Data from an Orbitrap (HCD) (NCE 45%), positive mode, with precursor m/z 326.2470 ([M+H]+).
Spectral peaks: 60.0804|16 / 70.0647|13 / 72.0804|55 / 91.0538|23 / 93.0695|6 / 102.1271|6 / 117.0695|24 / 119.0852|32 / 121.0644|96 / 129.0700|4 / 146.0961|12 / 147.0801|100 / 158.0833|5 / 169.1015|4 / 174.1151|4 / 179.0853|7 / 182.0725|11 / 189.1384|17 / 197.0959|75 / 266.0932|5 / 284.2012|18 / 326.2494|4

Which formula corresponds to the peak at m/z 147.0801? C10H11O+. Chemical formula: C22H31NO. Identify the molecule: tolterodine. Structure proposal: Cc1ccc(O)c(C(CCN(C(C)C)C(C)C)c2ccccc2)c1.
